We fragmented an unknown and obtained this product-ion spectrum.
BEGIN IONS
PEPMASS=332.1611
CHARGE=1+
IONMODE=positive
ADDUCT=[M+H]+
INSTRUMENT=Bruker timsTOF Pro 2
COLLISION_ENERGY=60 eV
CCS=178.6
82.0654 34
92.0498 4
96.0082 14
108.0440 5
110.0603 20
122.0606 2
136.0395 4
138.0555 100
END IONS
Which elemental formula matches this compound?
C17H21N3O4
Putative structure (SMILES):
CCNC(=O)COc1cccc(NC(=O)c2ncoc2C(C)C)c1
Identified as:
N-{3-[(ethylcarbamoyl)methoxy]phenyl}-5-(propan-2-yl)-1,3-oxazole-4-carboxamide
